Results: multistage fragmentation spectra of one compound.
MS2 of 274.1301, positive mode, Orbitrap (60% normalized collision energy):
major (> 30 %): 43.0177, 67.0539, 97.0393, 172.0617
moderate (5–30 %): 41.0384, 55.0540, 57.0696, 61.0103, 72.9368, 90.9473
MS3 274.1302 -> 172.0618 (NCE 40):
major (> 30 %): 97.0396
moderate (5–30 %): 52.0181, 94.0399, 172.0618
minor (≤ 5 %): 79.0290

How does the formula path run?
C13H16N5O2+ -(C5H10O2)-> C8H6N5+
Adduct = [M+H]+
Formula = C13H15N5O2
Smiles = O=C(Nc1cnn(CC2CCCO2)c1)c1cnccn1
